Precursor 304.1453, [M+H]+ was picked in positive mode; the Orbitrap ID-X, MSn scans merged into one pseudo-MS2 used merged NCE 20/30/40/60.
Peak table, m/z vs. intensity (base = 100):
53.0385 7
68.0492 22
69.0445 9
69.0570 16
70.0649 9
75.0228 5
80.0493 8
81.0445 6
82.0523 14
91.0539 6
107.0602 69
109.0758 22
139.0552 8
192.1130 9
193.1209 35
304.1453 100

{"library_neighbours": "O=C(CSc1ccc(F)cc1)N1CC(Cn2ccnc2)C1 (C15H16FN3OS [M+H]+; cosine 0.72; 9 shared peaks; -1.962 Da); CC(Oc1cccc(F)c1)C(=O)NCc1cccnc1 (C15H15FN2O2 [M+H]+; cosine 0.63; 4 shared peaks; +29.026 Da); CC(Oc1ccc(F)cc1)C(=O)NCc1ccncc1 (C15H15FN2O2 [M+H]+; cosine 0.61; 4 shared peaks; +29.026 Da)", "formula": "C16H18FN3O2", "precursor_ion": "C16H19FN3O2+", "fragments": "193.1209 C10H15N3O+; 109.0758 C6H9N2+; 107.0602 C6H7N2+", "groups": "amide, benzene ring, imidazole, aryl fluoride", "smiles": "CC(Oc1ccccc1F)C(=O)N1CC(Cn2ccnc2)C1"}
